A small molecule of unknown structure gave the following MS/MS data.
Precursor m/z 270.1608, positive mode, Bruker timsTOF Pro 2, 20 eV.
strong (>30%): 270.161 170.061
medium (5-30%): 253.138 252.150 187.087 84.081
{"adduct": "[M+H]+", "formula": "C16H19N3O", "smiles": "Cc1ccc2cccc(C(=O)N3CCCC(N)C3)c2n1", "name": "1-(2-methylquinoline-8-carbonyl)piperidin-3-amine"}
